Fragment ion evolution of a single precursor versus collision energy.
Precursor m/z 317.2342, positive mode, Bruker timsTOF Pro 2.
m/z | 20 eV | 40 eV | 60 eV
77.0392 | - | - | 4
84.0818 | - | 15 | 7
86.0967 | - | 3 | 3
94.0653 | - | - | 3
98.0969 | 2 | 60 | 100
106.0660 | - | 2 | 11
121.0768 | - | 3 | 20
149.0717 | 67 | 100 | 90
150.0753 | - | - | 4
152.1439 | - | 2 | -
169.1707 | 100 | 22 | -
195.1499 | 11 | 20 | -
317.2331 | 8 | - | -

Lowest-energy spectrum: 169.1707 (C10H21N2+) on top. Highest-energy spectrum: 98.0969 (C6H12N+) on top.
How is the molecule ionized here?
[M+H]+
What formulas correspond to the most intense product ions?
195.1499 C11H19N2O+; 169.1707 C10H21N2+; 149.0717 C8H9N2O+; 121.0768 C7H9N2+; 106.0660 C7H8N+; 98.0969 C6H12N+; 84.0818 C5H10N+
What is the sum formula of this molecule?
C18H28N4O
Which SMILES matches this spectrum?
Cc1ccc(NC(=O)N2CCC(CN3CCCCC3)C2)c(C)n1
